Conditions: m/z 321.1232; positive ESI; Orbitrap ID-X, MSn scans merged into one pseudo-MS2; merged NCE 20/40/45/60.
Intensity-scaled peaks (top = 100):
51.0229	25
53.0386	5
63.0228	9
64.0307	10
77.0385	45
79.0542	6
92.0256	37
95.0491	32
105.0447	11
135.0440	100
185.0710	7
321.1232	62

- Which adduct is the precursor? [M+H]+
- How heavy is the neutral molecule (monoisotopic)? 320.1161
- Annotated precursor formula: C19H17N2O3+
- Top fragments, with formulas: 135.0440 C8H7O2+, 92.0256 C6H4O+, 77.0385 C6H5+
- State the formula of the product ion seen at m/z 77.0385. C6H5+
- Identify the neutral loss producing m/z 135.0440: C11H10N2O
- Identify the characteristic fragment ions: 135.0440 = methylenedioxybenzyl or methoxybenzoyl, 77.0385 = phenyl
- What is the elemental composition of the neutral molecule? C19H16N2O3
- What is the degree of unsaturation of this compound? 13
- Superclass/class: Isoquinolines and derivatives / Isoquinolones and derivatives
- Structural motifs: amide, methoxy, benzene ring, pyridine
- In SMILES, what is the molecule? COc1ccccc1C(=O)N1CCn2c1cc1ccccc1c2=O
